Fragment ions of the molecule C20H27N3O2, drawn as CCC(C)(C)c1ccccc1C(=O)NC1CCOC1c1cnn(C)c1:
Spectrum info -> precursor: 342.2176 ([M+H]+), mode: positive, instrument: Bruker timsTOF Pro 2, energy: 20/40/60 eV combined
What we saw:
342.218   26 C20H28N3O2+
260.165   11 C16H22NO2+
175.112   100 C12H15O+
157.102   68 C12H13+
142.078   81 C11H10+
141.070   19 C11H9+
133.066   5
129.070   22 C10H9+
128.062   5 C10H8+
117.070   6 C9H9+
115.055   7 C9H7+
91.055   6
Ion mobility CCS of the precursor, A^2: 191.5
